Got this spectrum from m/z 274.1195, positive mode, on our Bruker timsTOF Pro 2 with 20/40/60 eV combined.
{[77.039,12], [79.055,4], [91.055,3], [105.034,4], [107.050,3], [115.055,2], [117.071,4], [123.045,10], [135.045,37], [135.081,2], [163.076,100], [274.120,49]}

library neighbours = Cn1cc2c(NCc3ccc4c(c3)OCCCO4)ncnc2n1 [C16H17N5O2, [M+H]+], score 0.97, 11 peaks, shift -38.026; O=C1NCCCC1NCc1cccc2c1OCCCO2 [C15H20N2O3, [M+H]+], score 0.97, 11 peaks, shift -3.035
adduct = [M+H]+
formula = C14H15N3O3
fragments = 163.076 C10H11O2+; 135.045 C8H7O2+; 123.045 C7H7O2+; 105.034 C7H5O+; 77.039 C6H5+
diagnostic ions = 107.050 = hydroxybenzyl; 91.055 = benzyl/tropylium; 77.039 = phenyl
groups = benzene ring, pyrimidine
smiles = Oc1cc(NCc2ccc3c(c2)OCCCO3)ncn1
name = 6-{[(3,4-dihydro-2H-1,5-benzodioxepin-7-yl)methyl]amino}pyrimidin-4-ol
